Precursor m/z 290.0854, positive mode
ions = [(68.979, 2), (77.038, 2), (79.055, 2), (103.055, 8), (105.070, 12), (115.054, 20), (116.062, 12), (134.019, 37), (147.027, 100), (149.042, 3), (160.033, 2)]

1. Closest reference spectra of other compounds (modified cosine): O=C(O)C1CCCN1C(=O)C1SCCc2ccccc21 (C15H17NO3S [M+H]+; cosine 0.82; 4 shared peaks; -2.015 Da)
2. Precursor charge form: [M+H]+
3. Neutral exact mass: 289.0773
4. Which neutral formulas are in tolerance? C8H15N7OS2 (+0.6 ppm), C15H15NO3S (+3.0 ppm), C9H17F2NO5S (-4.9 ppm), C10H22Cl2NO2P (+5.5 ppm), C9H18Cl2FN3O2 (+7.3 ppm); 37 CHNOPSFCl formulas within 10 ppm
5. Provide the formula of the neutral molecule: C15H15NO3S
6. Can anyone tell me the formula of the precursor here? C15H16NO3S+
7. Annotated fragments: 147.027 C9H7S+, 134.019 C8H6S+
8. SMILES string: O=C(Cc1csc2ccccc12)NC1CC(C(=O)O)C1
9. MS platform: Bruker timsTOF Pro 2
10. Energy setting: 60 eV
11. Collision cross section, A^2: 171.9
